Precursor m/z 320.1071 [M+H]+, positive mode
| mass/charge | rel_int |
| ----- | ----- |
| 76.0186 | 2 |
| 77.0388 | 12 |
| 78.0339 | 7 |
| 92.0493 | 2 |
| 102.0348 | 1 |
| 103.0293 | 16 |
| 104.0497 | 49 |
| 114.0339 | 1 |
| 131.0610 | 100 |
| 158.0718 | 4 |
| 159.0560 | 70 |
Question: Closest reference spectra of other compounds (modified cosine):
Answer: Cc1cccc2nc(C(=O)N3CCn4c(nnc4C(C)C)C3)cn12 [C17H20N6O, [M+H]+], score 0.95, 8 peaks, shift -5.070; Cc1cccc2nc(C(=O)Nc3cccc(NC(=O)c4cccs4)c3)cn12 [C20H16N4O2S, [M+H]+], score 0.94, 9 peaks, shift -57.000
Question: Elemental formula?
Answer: C15H17N3O3S
Question: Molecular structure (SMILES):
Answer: Cc1cccc2nc(C(=O)N3CCSCC3CC(=O)O)cn12
Question: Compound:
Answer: 2-(4-{5-methylimidazo[1,2-a]pyridine-2-carbonyl}thiomorpholin-3-yl)acetic acid
Question: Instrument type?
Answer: Bruker timsTOF Pro 2
Question: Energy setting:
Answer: 60 eV
Question: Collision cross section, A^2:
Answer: 171.1
